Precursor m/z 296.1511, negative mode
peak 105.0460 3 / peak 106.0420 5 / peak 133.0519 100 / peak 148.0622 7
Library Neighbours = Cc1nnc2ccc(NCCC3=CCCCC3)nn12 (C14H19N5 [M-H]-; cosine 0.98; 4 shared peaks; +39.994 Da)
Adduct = [M-H]-
Formula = C16H19N5O
Precursor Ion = C16H18N5O-
Fragments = 148.0622 C6H6N5-, 133.0519 C6H5N4-
Rdbe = 10
Smiles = Cc1nnc2ccc(NC(CCCO)c3ccccc3)nn12
Instrument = Bruker timsTOF Pro 2
Collision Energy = 40 eV
Ccs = 171.9
